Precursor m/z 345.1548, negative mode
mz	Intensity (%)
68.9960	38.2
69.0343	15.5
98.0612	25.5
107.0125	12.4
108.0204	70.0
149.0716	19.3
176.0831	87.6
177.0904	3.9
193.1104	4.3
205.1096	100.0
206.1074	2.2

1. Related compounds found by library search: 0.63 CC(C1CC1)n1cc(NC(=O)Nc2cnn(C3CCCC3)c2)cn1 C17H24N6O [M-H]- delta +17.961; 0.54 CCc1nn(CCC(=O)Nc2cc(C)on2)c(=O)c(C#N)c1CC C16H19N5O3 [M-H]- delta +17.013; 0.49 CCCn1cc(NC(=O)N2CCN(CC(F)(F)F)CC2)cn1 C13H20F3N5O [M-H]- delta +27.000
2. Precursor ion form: [M-H]-
3. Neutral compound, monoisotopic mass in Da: 346.1617
4. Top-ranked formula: C15H21F3N4O2
5. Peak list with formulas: 205.1096 C10H13N4O-; 176.0831 C9H10N3O-; 149.0716 C8H9N2O-; 108.0204 C4H2N3O-; 107.0125 C4H2F3-; 98.0612 C5H8NO-; 69.0343 C4H5O-; 68.9960 CF3-
6. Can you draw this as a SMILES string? CC(C1CC1)n1cc(NC(=O)N2CCC(O)(C(F)(F)F)CC2)cn1
7. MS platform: Bruker timsTOF Pro 2
8. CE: 40 eV
9. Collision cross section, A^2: 183.7
